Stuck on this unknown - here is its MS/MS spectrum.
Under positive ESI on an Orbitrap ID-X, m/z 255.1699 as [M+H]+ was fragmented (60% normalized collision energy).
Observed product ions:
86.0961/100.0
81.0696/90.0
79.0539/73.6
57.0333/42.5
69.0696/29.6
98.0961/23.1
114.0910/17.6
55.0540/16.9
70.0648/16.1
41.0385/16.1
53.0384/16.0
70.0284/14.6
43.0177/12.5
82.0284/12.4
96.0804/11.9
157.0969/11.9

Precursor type [M+H]+; M(neutral) = 255.1699 - 1.0073 = 254.1626 Da.
4 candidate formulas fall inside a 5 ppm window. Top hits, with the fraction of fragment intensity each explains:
C11H24F2N2S -0.8 ppm, 40%
C13H22N2O3 -1.6 ppm, 100%
C8H23ClN6O +1.7 ppm, 20%
C7H23N6O2P +2.4 ppm, 54%
Given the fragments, C13H22N2O3 is the most plausible formula (-1.6 ppm; RDBE 4).
Assigned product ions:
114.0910 C6H12NO+, loss of C7H11NO2
98.0961 C6H12N+, loss of C7H11NO3
86.0961 C5H12N+, loss of C8H11NO3
81.0696 C6H9+, loss of C7H14N2O3
79.0539 C6H7+, loss of C7H16N2O3
70.0648 C4H8N+, loss of C9H15NO3
69.0696 C5H9+, loss of C8H14N2O3
57.0333 C3H5O+, loss of C10H18N2O2
55.0540 C4H7+, loss of C9H16N2O3
Suggested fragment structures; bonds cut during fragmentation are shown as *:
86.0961 *NC(*)(CC)CC
69.0696 *C(*)(CC)CC
Formula C13H22N2O3 - structure CCC1(CC)NC(=O)N(CC2CCCOC2)C1=O.
